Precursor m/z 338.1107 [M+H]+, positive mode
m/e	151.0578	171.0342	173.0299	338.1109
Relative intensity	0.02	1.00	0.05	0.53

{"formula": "C14H19N5OS2", "smiles": "CCC1c2ccsc2CCN1C(=O)CSc1nnc(N)n1C", "instrument": "Bruker timsTOF Pro 2", "collision_energy": "20 eV", "ccs": "180.4"}
